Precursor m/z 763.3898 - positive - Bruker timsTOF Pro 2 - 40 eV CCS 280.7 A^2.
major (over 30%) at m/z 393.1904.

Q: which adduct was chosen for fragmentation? [2M+Na]+
Best-fit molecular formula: C20H26N4O3
Which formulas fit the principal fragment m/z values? 393.1904 C20H26N4NaO3+
